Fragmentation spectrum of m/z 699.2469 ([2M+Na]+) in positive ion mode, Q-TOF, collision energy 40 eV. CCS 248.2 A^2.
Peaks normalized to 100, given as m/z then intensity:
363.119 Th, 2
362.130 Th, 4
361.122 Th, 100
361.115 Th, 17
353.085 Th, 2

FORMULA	C16H22N2O4S
